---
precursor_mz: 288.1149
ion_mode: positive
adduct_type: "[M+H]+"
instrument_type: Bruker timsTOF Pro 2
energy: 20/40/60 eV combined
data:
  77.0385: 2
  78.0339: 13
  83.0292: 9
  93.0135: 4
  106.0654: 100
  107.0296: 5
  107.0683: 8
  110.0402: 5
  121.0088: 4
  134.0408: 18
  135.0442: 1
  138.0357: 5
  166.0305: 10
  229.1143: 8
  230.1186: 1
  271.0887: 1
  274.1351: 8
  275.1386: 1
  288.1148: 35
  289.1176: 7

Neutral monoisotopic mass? 287.1070. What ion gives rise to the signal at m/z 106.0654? C7H8N+. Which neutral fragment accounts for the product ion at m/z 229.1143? CHNO2. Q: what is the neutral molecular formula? C15H14FN3O2. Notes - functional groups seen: amide; benzene ring; pyridine; aryl fluoride. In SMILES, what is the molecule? c1ccnc(CCNC(=O)c2cc(F)cc(C(N)=O)c2)c1.
